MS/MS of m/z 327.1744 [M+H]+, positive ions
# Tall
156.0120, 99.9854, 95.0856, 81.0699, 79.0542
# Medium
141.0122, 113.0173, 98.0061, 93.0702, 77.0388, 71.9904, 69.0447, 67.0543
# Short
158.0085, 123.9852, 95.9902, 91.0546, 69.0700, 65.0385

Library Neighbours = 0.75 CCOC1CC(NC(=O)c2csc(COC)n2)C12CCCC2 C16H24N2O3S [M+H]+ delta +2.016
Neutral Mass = 326.1664
Formula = C16H26N2O3S
Rdbe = 5
Smiles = COCc1nc(C(=O)NC(C(C)C)C2(CO)CCCC2)cs1
Instrument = Bruker timsTOF Pro 2
Collision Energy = 60 eV
Ccs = 179.5
